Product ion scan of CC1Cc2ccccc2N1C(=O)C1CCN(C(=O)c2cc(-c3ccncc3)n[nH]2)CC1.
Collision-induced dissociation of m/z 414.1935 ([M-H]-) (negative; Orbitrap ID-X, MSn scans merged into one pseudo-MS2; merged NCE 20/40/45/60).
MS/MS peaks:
281.1041	100
144.0567	45
116.0506	31
414.1938	31
239.0938	25
132.0816	24
65.0145	20
130.0661	11
40.0191	6
66.0347	6
182.0723	4
41.9984	4
253.1093	2
103.0302	2
